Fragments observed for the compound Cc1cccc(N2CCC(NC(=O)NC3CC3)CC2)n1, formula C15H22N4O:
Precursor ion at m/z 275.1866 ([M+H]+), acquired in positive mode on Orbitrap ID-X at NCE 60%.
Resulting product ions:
55.0540 57
58.0649 45
67.0539 22
70.0648 21
82.0648 41
92.0491 54
110.0597 144
121.0758 999
133.0757 72
147.0915 260
173.1074 45
175.1230 77
218.1290 36
